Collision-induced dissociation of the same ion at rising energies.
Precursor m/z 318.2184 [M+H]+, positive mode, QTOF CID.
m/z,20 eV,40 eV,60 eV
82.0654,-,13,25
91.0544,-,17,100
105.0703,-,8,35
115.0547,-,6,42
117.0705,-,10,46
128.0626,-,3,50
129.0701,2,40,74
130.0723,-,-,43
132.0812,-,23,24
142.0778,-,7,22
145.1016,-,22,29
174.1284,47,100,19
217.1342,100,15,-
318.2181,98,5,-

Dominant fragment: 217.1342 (C13H17N2O+) at low energy, 91.0544 (C7H7+) at high energy.
Q: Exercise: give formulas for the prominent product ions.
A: 217.1342 C13H17N2O+, 174.1284 C12H16N+, 145.1016 C11H13+, 142.0778 C11H10+, 132.0812 C9H10N+, 130.0723 C5H10N2O2+, 129.0701 C10H9+, 128.0626 C10H8+
Q: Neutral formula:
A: C18H27N3O2
Q: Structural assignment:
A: NCC1(c2ccccc2)CCN(C(=O)NC2CCCOC2)CC1
Q: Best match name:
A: 4-(aminomethyl)-N-[(3R)-oxan-3-yl]-4-phenylpiperidine-1-carboxamide
